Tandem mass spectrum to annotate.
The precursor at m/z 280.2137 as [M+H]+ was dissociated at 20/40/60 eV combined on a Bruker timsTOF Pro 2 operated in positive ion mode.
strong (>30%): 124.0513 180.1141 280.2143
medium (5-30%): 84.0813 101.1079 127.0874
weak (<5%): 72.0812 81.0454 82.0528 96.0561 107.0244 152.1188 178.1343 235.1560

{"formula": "C14H25N5O", "smiles": "c1(NC(=O)N2CC(N(C)C)C2)cnn(CCCC)c1C"}
